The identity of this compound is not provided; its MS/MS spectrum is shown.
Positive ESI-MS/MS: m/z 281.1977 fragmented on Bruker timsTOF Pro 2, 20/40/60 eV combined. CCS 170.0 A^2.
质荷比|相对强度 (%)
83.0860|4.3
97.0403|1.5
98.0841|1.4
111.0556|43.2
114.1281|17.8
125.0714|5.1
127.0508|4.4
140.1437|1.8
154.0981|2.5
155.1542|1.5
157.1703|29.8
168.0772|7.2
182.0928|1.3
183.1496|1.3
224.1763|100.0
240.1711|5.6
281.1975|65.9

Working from [M+H]+: M = 281.1977 - 1.0073 = 280.1904 Da.
Candidate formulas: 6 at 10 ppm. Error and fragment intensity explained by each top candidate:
C14H24N4O2 +1.8 ppm, 99%
C11H25FN4O3 -2.3 ppm, 24%
C9H25ClN8 +4.8 ppm, 27%
Peak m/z 224.1763 is consistent with C12H22N3O+, a subformula of C14H24N4O2 but not of C9H25ClN8.
C14H24N4O2 was retained as the molecular formula: +1.8 ppm, RDBE 5, best fragment agreement.
So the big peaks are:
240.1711 C12H22N3O2+, loss of acetonitrile (C2H3N)
224.1763 C12H22N3O+, loss of C2H3NO
168.0772 C7H10N3O2+, loss of C7H15N
157.1703 C9H21N2+, loss of C5H4N2O2
127.0508 C5H7N2O2+, loss of C9H18N2
125.0714 C6H9N2O+, loss of C8H16N2O
114.1281 C7H16N+, loss of C7H9N3O2
111.0556 C5H7N2O+, loss of C9H18N2O
83.0860 C6H11+, loss of C8H14N4O2
Structural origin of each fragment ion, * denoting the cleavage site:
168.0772 *CCN(*)C(=O)Cc1nonc1C
157.1703 *N1CCN(C)CC1CC(C)C
127.0508 *C(=O)Cc1nonc1C
125.0714 *C(=O)N1CCN(C)CC1*
Structure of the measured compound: 2-(4-methyl-1,2,5-oxadiazol-3-yl)-1-[4-methyl-2-(2-methylpropyl)piperazin-1-yl]ethan-1-one, C14H24N4O2, Cc1nonc1CC(=O)N1CCN(C)CC1CC(C)C.
